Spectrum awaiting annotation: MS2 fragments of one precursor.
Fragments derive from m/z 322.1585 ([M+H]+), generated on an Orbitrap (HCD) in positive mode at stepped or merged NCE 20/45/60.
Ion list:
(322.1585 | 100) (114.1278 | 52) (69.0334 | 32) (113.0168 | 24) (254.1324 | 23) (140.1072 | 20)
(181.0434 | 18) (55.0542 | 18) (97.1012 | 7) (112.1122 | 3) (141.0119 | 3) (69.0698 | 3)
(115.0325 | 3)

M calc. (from [M+H]+): 322.1585 - 1.0073 = 321.1512 Da
Q: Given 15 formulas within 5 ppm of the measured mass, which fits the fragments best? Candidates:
C16H23N3O2S +0.4 ppm, 100%
C15H25ClFNO3 +1.6 ppm, 88%
C11H24ClN7S +3.1 ppm, 73%
C13H24FN3O3S -3.2 ppm, 91%
C13H21F2N3O4 +3.8 ppm, 77%
Selected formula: C16H23N3O2S (error +0.4 ppm, RDBE 7).
Top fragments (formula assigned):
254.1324 C12H20N3OS+, loss of C4H4O
181.0434 C8H9N2OS+, loss of C8H15NO
140.1072 C8H14NO+, loss of C8H10N2OS
114.1278 C7H16N+, loss of C9H8N2O2S
113.0168 C4H5N2S+, loss of C12H19NO2
112.1122 C7H14N+, loss of C9H10N2O2S
97.1012 C7H13+, loss of C9H11N3O2S
69.0334 C4H5O+, loss of C12H19N3OS
55.0542 C4H7+, loss of C12H17N3O2S
Substructure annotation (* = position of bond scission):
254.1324 *Nc1nc(CC(=O)N2CCCCC2CC)cs1
181.0434 *Cc1csc(NC(=O)C2CC2)n1
140.1072 *C(=O)N1CCCCC1CC
114.1278 *N1CCCCC1CC
This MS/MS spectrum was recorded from CCC1CCCCN1C(=O)Cc1csc(NC(=O)C2CC2)n1, which has the formula C16H23N3O2S.
